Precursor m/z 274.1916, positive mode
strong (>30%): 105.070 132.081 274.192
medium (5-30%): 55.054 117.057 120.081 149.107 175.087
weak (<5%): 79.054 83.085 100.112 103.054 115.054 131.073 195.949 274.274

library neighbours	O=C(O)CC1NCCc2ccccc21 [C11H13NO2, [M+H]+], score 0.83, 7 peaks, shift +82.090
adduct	[M+H]+
candidate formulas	C16H23N3O (+0.8 ppm), C13H24FN3O2 (-3.4 ppm)
formula	C16H23N3O
fragments	149.107 C9H13N2+, 132.081 C9H10N+, 120.081 C8H10N+, 117.057 C8H7N+, 105.070 C8H9+
smiles	O=C(NCc1ccc2c(c1)CNC2)NC1CCCCC1
instrument	Orbitrap ID-X
collision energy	merged NCE 20/30/60
